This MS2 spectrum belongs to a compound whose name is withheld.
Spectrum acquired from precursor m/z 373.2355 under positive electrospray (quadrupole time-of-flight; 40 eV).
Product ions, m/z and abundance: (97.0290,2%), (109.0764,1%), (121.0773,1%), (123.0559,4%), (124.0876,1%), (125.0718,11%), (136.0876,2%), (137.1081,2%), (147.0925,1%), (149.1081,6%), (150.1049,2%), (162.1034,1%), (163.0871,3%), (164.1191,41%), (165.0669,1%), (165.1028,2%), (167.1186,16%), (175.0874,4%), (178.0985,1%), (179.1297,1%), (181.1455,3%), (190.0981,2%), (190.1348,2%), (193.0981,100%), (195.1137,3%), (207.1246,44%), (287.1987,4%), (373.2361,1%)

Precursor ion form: [M+H]+. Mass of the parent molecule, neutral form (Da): 372.2274. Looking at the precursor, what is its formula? C19H29N6O2+. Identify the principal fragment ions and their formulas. 207.1246 C10H15N4O+, 193.0981 C10H13N2O2+, 175.0874 C10H11N2O+, 167.1186 C9H15N2O+, 164.1191 C9H14N3+, 149.1081 C9H13N2+, 125.0718 C6H9N2O+, 123.0559 C6H7N2O+. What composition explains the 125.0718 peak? C6H9N2O+. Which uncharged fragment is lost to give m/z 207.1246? C9H14N2O. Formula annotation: C19H28N6O2. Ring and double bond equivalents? 9. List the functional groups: amide, piperidine, imidazole. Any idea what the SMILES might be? CCc1nc(C2CCN(C(=O)C3CCOC3c3nccn3CC)CC2)n[nH]1.
